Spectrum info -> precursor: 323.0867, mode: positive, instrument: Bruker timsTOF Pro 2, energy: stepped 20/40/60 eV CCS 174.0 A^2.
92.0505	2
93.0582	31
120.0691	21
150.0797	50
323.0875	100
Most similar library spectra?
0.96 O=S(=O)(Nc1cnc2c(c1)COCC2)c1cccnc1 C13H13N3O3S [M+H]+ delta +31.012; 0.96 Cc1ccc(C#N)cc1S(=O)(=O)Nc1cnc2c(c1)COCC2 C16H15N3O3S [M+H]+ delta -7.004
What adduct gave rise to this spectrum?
[M+H]+
Which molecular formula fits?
C15H15FN2O3S
Structural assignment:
Cc1ccc(F)cc1S(=O)(=O)Nc1cnc2c(c1)COCC2
